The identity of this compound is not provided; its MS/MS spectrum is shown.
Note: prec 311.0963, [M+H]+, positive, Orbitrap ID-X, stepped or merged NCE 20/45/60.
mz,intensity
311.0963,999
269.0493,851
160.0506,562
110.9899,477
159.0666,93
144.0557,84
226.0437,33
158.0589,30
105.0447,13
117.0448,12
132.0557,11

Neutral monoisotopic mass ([M+H]+): 311.0963 - 1.0073 = 310.0890 Da
How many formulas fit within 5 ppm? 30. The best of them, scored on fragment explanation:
C8H16ClFN8S -0.3 ppm, 89%
C16H14N4OS +0.6 ppm, 100%
C10H19ClF4N2S -1.1 ppm, 71%
C13H12F2N4O3 +4.1 ppm, 78%
Most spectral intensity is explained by C16H14N4OS; it sits at +0.6 ppm with RDBE 12.
Annotated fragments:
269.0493 C13H9N4OS+, loss of propene (C3H6)
159.0666 C8H7N4+, loss of C8H8OS
158.0589 C8H6N4+, loss of C8H9OS
These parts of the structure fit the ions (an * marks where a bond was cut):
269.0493 *n1cnc2ccc(-c3noc(-c4cccs4)n3)cc21
The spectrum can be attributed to 1-(PROPAN-2-YL)-6-[5-(THIOPHEN-2-YL)-1,2,4-OXADIAZOL-3-YL]-1H-1,3-BENZODIAZOLE, C16H14N4OS, CC(C)n1cnc2ccc(-c3noc(-c4cccs4)n3)cc21.
